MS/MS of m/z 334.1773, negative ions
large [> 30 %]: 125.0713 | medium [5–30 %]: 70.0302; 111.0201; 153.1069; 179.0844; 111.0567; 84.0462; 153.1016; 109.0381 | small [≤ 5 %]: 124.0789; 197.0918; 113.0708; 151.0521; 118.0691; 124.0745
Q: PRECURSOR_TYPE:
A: [M-H]-
Q: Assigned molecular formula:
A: C17H25N3O4
Q: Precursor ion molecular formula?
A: C17H24N3O4-
Q: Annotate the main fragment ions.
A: 179.0844 C9H11N2O2-, 125.0713 C6H9N2O-, 111.0567 C5H7N2O-, 84.0462 C4H6NO-, 70.0302 C3H4NO-
Q: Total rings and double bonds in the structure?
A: 7
Q: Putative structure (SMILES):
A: CCc1noc(CC)c1CNC(=O)C1CCC(C(=O)O)N1C1CC1
Q: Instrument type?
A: Bruker timsTOF Pro 2
Q: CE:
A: 60 eV
Q: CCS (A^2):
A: 180.3
